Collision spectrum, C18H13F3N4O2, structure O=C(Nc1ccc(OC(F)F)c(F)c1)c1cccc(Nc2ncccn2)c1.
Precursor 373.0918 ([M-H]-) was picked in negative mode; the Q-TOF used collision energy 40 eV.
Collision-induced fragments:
134.0046[115] "C7HFNO-";151.0074[59];152.0153[1000] "C7H3FNO2-";154.0110[42] "C7H2F2NO-";156.0263[41] "C7H4F2NO-";157.0109[43];161.9997[76] "C8HFNO2-";169.0652[51];170.0723[92] "C10H8N3-";182.0057[291] "C8H2F2NO2-";202.0120[116] "C8H3F3NO2-";258.0666[38];278.0740[100];279.0717[36];285.0795[158];305.0848[212] "C17H10FN4O-";310.0809[36];322.0879[882] "C17H11FN4O2-";353.0871[156] "C18H11F2N4O2-";373.0924[303] "C18H12F3N4O2-"
Ion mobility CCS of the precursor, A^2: 190.4
